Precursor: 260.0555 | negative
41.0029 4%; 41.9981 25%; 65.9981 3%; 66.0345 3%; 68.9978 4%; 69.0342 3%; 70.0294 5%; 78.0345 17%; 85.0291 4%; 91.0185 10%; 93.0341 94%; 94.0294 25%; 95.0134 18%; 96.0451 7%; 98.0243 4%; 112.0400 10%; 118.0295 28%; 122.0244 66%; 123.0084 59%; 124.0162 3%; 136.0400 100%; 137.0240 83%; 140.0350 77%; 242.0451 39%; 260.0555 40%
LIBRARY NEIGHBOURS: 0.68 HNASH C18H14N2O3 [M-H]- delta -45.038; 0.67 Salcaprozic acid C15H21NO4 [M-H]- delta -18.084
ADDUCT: [M-H]-
FORMULA: C13H11NO5
FRAGMENTS: 242.0451 C13H8NO4-; 140.0350 C6H6NO3-; 137.0240 C7H5O3-; 136.0400 C7H6NO2-; 123.0084 C6H3O3-; 122.0244 C6H4NO2-; 118.0295 C7H4NO-; 93.0341 C6H5O-
NEUTRAL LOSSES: H2O (water) to 242.0451
SMILES: O=C(NC1=CC(=O)C2OC2C1O)c1ccccc1O
NAME: (+)-DHMEQ
INSTRUMENT: Orbitrap ID-X
COLLISION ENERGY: NCE 20/30/60 merged
